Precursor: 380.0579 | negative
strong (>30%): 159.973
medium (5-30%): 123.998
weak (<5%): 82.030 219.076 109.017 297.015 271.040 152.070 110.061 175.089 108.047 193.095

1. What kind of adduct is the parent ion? [M-H]-
2. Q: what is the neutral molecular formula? C17H17Cl2N3O3
3. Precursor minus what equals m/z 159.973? C11H12N2O3
4. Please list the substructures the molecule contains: amide; benzene ring; piperidine; aryl chloride
5. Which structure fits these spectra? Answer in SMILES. Cc1cc(C(=O)N2CCCCC2C(=O)Nc2ccc(Cl)cc2Cl)on1
6. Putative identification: N-(2,4-dichlorophenyl)-1-(3-methyl-1,2-oxazole-5-carbonyl)piperidine-2-carboxamide
7. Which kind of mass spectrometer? Bruker timsTOF Pro 2
8. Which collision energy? 40 eV
9. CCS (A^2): 186.9
